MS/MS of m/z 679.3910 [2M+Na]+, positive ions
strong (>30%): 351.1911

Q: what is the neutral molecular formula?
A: C17H24N6O
Q: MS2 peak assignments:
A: 351.1911 C17H24N6NaO+
Q: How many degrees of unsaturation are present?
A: 9
Q: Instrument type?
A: Bruker timsTOF Pro 2
Q: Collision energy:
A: 20/40/60 eV combined
Q: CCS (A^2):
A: 257.4
